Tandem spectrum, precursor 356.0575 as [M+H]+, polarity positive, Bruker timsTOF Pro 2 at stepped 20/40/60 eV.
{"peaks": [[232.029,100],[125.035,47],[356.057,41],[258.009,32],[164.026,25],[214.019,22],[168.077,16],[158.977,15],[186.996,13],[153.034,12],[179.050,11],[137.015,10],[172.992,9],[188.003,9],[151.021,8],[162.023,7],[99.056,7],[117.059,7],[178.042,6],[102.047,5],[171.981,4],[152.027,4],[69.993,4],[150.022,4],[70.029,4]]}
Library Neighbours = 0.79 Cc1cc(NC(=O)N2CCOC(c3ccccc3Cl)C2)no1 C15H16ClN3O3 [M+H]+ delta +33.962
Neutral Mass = 355.0490
Candidate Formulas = C8H14ClF4N5O2S (+2.6 ppm), C15H15Cl2N3O3 (+3.3 ppm), C13H17Cl2F2N3S (+3.9 ppm), C16H18ClNO2S2 (+9.8 ppm); 125 CHNOPSFCl formulas within 10 ppm
Formula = C15H15Cl2N3O3
Fragments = 258.009 C11H10Cl2NO2+; 232.029 C10H12Cl2NO+; 125.035 C5H5N2O2+
Smiles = Cc1cc(NC(=O)N2CCOC(c3ccc(Cl)c(Cl)c3)C2)no1
